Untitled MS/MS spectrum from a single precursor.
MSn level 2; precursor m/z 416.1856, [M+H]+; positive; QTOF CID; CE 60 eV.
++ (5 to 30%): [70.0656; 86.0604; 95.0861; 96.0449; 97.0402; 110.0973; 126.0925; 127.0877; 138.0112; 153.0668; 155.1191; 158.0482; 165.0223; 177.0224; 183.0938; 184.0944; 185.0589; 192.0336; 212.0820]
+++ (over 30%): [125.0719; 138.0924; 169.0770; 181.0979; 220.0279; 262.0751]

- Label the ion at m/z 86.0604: C4H8NO+
- Elemental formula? C21H26ClN5O2
- Proposed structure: c1cccc(Cl)c1-n1ncc(NC(=O)N2CCC(N3CCCC3=O)C2)c1C(C)C
